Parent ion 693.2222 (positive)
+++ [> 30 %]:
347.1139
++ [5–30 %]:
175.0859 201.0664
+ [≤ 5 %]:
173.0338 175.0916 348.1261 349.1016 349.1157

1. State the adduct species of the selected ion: [2M+H]+
2. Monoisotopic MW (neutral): 346.1066
3. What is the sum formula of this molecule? C19H14N4O3
4. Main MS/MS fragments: 347.1139 C19H15N4O3+, 201.0664 C11H9N2O2+, 175.0859 C10H11N2O+
5. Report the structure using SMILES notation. Cc1cc(O)c2cc(NC(=O)c3n[nH]c(=O)c4ccccc34)ccc2n1
6. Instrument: Bruker timsTOF Pro 2
7. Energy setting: stepped 20/40/60 eV
8. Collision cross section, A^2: 258.1
